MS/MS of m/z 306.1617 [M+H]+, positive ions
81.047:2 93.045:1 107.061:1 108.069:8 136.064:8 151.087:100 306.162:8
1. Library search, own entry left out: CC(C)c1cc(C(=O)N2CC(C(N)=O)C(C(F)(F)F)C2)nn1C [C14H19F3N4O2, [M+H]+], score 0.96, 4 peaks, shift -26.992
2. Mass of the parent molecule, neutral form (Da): 305.1540
3. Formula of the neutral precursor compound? C16H20FN3O2
4. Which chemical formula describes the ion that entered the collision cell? C16H21FN3O2+
5. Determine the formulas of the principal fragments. 108.069 C6H8N2+
6. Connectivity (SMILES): COc1cc(F)ccc1N(C)C(=O)c1cc(C(C)C)n(C)n1
7. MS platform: Bruker timsTOF Pro 2
8. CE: stepped 20/40/60 eV
9. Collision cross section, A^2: 166.1
